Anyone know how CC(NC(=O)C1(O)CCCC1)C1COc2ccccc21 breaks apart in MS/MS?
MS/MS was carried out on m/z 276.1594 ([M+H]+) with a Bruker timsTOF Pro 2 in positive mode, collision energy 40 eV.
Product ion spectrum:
Small, 0-5% | 132.0572 [C9H8O+] 129.0702 [C10H9+] 67.0543 [C5H7+]
Medium, 5-30% | 119.0858 [C9H11+] 107.0497 [C7H7O+] 95.0492 [C6H7O+]
Large, 30-100% | 91.0542 [C7H7+] 147.0809 [C10H11O+]
CCS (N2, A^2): 159.1
